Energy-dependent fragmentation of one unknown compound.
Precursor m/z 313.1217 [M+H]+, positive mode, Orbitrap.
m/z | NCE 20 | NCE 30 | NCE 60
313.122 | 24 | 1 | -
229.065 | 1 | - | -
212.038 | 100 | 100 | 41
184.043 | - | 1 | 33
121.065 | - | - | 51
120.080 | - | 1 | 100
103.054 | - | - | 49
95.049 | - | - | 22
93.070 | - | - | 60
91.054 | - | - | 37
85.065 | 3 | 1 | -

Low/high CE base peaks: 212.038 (C9H10NO3S+) / 120.080 (C8H10N+).
Formula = C14H20N2O4S
Smiles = Cc1cc(S(N)(=O)=O)cc(C(=O)NCC2CCCO2)c1C
